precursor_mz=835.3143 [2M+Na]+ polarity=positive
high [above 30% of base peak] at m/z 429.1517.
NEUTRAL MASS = 406.1617
FORMULA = C20H21F3N4O2
RDBE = 11
INSTRUMENT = Bruker timsTOF Pro 2
COLLISION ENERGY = 20/40/60 eV combined
CCS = 283.4
